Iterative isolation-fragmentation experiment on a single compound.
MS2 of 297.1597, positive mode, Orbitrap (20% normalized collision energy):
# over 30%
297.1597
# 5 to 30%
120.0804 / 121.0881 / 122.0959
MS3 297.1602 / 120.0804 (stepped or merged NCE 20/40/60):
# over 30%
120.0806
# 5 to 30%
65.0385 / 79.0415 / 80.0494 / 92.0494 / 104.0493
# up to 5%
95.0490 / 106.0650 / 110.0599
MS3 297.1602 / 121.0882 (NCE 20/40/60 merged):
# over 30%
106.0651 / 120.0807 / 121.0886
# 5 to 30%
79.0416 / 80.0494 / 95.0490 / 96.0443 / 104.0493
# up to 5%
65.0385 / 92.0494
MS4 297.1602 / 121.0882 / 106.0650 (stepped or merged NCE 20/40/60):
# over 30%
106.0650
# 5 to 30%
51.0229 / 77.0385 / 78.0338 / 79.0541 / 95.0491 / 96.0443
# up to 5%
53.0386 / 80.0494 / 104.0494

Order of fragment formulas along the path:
C18H21N2O2+, minus C10H11NO2 gives C8H10N+
C18H21N2O2+, minus C10H10NO2 gives C8H11N+, minus CH3 gives C7H8N+
Q: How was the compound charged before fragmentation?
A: [M+H]+
Q: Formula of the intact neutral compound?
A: C18H20N2O2
Q: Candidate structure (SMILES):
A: COc1ccc2c(c1)CCN2C(=O)C(C)(C)c1cccnc1
Q: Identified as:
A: 1-(5-methoxy-2,3-dihydro-1H-indol-1-yl)-2-methyl-2-(pyridin-3-yl)propan-1-one
